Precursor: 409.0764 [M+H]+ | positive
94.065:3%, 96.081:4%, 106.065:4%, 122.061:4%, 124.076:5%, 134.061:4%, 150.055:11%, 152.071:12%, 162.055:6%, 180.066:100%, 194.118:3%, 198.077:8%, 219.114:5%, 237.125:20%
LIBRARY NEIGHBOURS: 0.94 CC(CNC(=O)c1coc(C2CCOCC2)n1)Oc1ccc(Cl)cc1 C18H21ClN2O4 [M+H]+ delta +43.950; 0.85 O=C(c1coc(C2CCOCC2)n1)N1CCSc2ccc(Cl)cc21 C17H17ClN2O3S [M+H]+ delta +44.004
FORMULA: C18H21BrN2O4
PRECURSOR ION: C18H22BrN2O4+
FRAGMENTS: 237.125 C12H17N2O3+; 219.114 C12H15N2O2+; 180.066 C9H10NO3+; 162.055 C9H8NO2+; 152.071 C8H10NO2+; 150.055 C8H8NO2+; 134.061 C8H8NO+; 124.076 C7H10NO+
SMILES: CC(CNC(=O)c1coc(C2CCOCC2)n1)Oc1cccc(Br)c1
INSTRUMENT: Bruker timsTOF Pro 2
COLLISION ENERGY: 40 eV
CCS: 198.0
